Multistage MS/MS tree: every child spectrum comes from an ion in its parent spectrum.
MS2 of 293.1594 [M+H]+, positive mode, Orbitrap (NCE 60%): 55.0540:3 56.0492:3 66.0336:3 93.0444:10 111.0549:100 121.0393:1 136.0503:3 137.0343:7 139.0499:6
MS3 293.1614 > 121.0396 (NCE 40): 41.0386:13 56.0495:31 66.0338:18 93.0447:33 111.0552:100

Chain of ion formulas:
C14H21N4O3+ -(C8H16N2O2)-> C6H5N2O+
{"formula": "C14H20N4O3", "smiles": "CC1(C)CC(NC(=O)Nc2ccc(C(N)=O)nc2)CCO1"}
